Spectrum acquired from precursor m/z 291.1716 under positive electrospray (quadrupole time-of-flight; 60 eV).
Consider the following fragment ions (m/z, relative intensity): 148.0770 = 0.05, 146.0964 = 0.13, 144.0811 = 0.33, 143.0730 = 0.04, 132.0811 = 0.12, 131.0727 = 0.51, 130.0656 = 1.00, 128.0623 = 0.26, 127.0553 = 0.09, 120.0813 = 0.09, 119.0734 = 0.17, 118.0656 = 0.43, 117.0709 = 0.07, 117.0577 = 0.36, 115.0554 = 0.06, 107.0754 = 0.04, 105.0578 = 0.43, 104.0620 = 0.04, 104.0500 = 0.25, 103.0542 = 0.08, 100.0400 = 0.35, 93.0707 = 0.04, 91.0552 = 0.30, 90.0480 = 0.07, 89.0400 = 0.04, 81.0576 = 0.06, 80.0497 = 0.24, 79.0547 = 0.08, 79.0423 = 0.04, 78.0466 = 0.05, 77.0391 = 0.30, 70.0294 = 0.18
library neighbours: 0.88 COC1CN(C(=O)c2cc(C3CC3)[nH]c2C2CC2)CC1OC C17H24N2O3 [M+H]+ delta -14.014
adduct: [M+H]+
neutral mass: 290.1630
formula: C16H22N2O3
smiles: COC1CN(C(=O)c2cc(C3CC3)[nH]c2C2CC2)CC1O
